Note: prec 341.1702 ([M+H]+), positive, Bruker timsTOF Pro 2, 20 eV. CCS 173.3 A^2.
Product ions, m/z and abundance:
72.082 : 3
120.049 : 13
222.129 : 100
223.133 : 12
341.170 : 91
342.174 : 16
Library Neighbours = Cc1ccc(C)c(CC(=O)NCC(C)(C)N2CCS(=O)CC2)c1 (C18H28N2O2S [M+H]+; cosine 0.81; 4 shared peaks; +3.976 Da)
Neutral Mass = 340.1621
Formula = C17H25FN2O2S
Groups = amide, tertiary amine, benzene ring, aryl fluoride
Smiles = CC(C)(CNC(=O)CCc1cccc(F)c1)N1CCS(=O)CC1
